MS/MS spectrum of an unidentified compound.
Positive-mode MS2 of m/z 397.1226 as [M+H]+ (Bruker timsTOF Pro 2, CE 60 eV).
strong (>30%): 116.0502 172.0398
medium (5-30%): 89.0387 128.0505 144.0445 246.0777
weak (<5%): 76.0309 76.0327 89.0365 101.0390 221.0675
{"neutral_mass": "396.1144", "formula": "C21H20N2O4S", "rdbe": "13", "groups": "amide, sulfone, benzene ring, pyridine", "smiles": "O=C(Nc1cccc(S(=O)(=O)C2CCCC2)c1)c1cc2ccccc2[nH]c1=O"}
